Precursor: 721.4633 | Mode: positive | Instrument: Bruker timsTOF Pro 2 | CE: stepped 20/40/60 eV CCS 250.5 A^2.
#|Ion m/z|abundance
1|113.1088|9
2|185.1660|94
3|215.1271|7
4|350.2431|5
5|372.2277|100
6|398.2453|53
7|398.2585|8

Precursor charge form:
[2M+Na]+
Monoisotopic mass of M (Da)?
349.2365
Elemental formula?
C19H31N3O3
Report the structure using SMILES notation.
C(C)(C)CN(C(=O)CN1CCC(OCc2c(C)noc2C)C1)C1CC1
